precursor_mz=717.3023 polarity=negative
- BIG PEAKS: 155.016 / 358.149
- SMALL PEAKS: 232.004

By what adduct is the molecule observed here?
[2M-H]-
Formula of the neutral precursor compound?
C20H25NO3S
Substructures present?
amide; sulfone; benzene ring
Candidate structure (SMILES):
CCc1cccc(CC)c1NC(=O)CCS(=O)(=O)c1ccc(C)cc1
Name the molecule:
N-(2,6-diethylphenyl)-3-(4-methylbenzenesulfonyl)propanamide
Which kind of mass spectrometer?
Bruker timsTOF Pro 2
CE:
stepped 20/40/60 eV
CCS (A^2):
255.7
